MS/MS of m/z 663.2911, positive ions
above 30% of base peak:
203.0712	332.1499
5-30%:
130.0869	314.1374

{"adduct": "[2M+H]+", "formula": "C18H21NO5", "precursor_ion": "C36H43N2O10+", "smiles": "O=C(O)C1CCCN(C(=O)C2CC2c2ccc3c(c2)OCCO3)C1", "instrument": "Bruker timsTOF Pro 2", "collision_energy": "40 eV", "ccs": "260.7"}
